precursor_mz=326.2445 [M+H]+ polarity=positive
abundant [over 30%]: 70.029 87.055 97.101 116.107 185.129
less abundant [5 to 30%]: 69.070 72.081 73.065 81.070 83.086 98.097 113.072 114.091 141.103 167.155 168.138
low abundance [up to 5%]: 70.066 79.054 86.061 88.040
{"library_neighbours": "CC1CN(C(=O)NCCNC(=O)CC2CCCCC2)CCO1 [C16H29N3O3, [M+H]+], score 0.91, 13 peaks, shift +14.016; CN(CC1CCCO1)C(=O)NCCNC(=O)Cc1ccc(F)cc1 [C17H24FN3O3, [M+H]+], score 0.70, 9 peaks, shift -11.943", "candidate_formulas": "C17H31N3O3 (+2.1 ppm), C15H33F2N3S (+2.8 ppm), C17H34ClF2N (+7.5 ppm); 12 CHNOPSFCl formulas within 10 ppm", "formula": "C17H31N3O3", "smiles": "CC1(C)CN(C(=O)NCCNC(=O)CC2CCCCC2)CCO1", "instrument": "Bruker timsTOF Pro 2", "collision_energy": "60 eV", "ccs": "189.3"}
